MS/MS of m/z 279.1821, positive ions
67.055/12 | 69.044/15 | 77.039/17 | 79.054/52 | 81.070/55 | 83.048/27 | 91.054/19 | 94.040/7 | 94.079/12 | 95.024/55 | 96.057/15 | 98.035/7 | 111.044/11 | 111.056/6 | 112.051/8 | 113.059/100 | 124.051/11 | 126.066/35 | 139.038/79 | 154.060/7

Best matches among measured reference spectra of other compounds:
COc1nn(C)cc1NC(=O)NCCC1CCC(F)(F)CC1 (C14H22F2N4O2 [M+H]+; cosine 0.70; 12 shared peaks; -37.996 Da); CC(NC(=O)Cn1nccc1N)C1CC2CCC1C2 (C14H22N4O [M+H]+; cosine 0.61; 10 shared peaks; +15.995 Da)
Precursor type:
[M+H]+
What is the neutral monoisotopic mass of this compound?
278.1743
Which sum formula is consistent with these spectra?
C14H22N4O2
Which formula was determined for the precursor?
C14H23N4O2+
m/z 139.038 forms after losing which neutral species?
C9H18N
Tentative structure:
COc1nn(C)cc1NC(=O)NCC1CCC=CCC1
Instrument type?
Bruker timsTOF Pro 2
CE:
60 eV
CCS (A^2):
171.8
